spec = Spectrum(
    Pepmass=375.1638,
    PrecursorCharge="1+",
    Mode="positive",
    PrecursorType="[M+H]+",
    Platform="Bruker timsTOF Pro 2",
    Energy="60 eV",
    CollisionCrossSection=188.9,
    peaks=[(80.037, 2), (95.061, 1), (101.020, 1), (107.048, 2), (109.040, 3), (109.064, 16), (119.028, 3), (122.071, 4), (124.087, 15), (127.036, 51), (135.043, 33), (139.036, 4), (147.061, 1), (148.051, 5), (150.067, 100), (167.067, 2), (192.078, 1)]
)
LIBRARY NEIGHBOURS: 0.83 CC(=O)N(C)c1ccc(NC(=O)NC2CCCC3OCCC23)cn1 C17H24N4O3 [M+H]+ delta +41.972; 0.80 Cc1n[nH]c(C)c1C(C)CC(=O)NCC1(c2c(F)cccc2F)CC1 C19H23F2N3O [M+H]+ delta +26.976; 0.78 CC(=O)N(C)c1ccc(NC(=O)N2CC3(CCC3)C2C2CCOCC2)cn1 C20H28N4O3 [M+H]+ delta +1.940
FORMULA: C19H20F2N4O2
GROUPS: amide; urea; benzene ring; pyridine; aryl fluoride
SMILES: CC(=O)N(C)c1ccc(NC(=O)NC2(c3c(F)cccc3F)CCC2)cn1
NAME: N-[5-({[1-(2,6-difluorophenyl)cyclobutyl]carbamoyl}amino)pyridin-2-yl]-N-methylacetamide
